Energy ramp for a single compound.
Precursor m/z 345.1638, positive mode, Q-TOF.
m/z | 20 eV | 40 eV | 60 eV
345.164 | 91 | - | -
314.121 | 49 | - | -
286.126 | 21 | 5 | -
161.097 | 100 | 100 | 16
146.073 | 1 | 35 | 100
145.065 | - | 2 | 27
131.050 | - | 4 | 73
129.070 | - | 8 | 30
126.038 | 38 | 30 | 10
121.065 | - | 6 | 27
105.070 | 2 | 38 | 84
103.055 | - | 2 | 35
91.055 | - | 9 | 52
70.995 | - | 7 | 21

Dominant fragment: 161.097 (C11H13O+) at low energy, 146.073 (C10H10O+) at high energy.
By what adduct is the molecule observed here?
[M+H]+
Fragment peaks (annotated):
314.121 C18H20NO2S+; 161.097 C11H13O+; 146.073 C10H10O+; 145.065 C10H9O+; 131.050 C9H7O+; 129.070 C10H9+; 126.038 C6H8NS+; 121.065 C8H9O+
Top-ranked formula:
C19H24N2O2S
Deduced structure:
CCc1nc(CN(C)C(=O)C2(c3ccc(C)c(OC)c3)CC2)cs1
